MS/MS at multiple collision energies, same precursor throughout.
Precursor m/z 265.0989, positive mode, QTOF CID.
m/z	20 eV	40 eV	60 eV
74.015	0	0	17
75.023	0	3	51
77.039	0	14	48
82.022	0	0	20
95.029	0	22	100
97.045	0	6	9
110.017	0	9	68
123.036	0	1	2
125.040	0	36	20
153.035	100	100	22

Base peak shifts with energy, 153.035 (C8H6FO2+) first, then 95.029 (C6H4F+) at the top of the ramp.
Adduct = [M+H]+
Fragments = 153.035 C8H6FO2+, 125.040 C7H6FO+, 110.017 C6H3FO+, 95.029 C6H4F+, 82.022 C5H3F+, 77.039 C6H5+, 75.023 C6H3+, 74.015 C6H2+
Formula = C13H13FN2O3
Smiles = COc1ccc(C(=O)NCc2cc(C)on2)cc1F
